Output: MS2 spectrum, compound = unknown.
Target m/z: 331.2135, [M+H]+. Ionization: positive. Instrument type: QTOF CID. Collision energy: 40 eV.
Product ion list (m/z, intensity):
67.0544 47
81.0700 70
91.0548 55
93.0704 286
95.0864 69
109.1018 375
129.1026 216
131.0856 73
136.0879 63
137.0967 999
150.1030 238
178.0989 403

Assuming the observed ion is [M+H]+, M is 331.2135 - 1.0073 = 330.2062 Da.
Neutral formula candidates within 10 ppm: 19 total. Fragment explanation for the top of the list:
C15H27FN4O3 -1.5 ppm, 97%
C18H26N4O2 +2.0 ppm, 100%
C11H23FN10O +6.6 ppm, 100%
Candidate C18H26N4O2 preferred (+2.0 ppm, RDBE 8); candidates such as C11H23FN10O achieve the same coverage only with more heteroatom kinds.
Formulas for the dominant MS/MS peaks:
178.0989 C9H12N3O+, loss of C9H15NO
150.1030 C8H12N3+, loss of C10H15NO2
137.0967 C9H13O+, loss of C9H14N4O
109.1018 C8H13+, loss of C10H14N4O2
93.0704 C7H9+, loss of C11H18N4O2
Substructures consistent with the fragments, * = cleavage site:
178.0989 *C1CCC(=O)NC1c1ccnn1C
137.0967 *C(=O)C=C1CCC(C)CC1
109.1018 *C=C1CCC(C)CC1
93.0704 *C=C1CCC(*)CC1
Hence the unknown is CC1CCC(=CC(=O)NC2CCC(=O)NC2c2ccnn2C)CC1, corresponding to C18H26N4O2.
